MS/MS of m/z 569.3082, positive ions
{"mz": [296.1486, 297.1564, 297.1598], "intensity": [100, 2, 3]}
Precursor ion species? [2M+Na]+. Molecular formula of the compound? C14H19N5O. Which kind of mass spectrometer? Bruker timsTOF Pro 2. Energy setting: stepped 20/40/60 eV. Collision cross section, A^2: 243.3.
